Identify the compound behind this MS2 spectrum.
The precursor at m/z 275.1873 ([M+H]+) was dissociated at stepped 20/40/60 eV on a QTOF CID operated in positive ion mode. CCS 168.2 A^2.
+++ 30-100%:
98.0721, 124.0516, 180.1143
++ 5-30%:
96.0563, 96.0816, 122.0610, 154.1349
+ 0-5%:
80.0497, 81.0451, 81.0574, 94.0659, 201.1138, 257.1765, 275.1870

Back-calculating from [M+H]+, 275.1873 - 1.0073 yields a neutral mass of 274.1800 Da.
9 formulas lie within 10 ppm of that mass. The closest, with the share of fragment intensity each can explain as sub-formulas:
C15H22N4O +2.4 ppm, 100%
C13H27N2O2P -3.6 ppm, 96%
C14H27ClN2O -4.3 ppm, 93%
C10H22F4N4 +7.2 ppm, 65%
C8H19FN10 +8.0 ppm, 99%
Tied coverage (C15H22N4O / C8H19FN10). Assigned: C15H22N4O | +2.4 ppm | RDBE 7
Taking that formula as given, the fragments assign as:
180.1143 C9H14N3O+, loss of C6H9N
154.1349 C8H16N3+, loss of C7H7NO
124.0516 C5H6N3O+, loss of C10H17N
122.0610 C7H8NO+, loss of C8H15N3
98.0721 C4H8N3+, loss of C11H15NO
96.0816 C6H10N+, loss of C9H13N3O
96.0563 C4H6N3+, loss of C11H17NO
Fragment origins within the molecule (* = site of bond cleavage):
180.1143 *C(=O)Nc1cc(C)n(C(C)CC)n1
154.1349 *Nc1cc(C)n(C(C)CC)n1
124.0516 *C(=O)Nc1cc(C)n(*)n1
122.0610 *C(=O)c1[nH]c(C)cc1C
Name: N-[1-(butan-2-yl)-5-methyl-1H-pyrazol-3-yl]-3,5-dimethyl-1H-pyrrole-2-carboxamide; Formula: C15H22N4O; SMILES: CCC(C)n1nc(NC(=O)c2[nH]c(C)cc2C)cc1C
